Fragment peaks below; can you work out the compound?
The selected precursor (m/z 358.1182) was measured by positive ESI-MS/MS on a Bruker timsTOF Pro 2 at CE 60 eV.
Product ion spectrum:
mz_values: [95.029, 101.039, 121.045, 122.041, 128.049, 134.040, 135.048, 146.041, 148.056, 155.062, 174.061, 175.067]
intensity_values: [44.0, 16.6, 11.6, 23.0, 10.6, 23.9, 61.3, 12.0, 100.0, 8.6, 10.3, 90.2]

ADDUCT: [M+H]+
NEUTRAL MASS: 357.1100
PRECURSOR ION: C16H16F4N3O2+
FRAGMENTS: 148.056 C6H8F2NO+; 146.041 C9H5FN+; 128.049 C9H6N+; 95.029 C6H4F+
FORMULA: C16H15F4N3O2
RDBE: 9
GROUPS: carboxylic acid; tertiary amine; benzene ring; pyrrolidine; pyrazole; trifluoromethyl; aryl fluoride
SMILES: O=C(O)C1CN(Cc2ccn(-c3ccc(F)cc3)n2)CC1C(F)(F)F
